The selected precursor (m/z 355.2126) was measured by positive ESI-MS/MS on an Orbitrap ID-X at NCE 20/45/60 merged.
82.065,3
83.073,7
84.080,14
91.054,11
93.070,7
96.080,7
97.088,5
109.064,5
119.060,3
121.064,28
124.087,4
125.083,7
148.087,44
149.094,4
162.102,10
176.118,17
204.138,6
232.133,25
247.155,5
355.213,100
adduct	[M+H]+
formula	C20H26N4O2
diagnostic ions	84.080 = tetrahydropyridinium (piperidine type)
smiles	C(Oc1ccccc1C)C(=O)N1CCCC(N(C)c2ncc(C)cn2)C1
name	1-{3-[methyl(5-methylpyrimidin-2-yl)amino]piperidin-1-yl}-2-(2-methylphenoxy)ethan-1-one
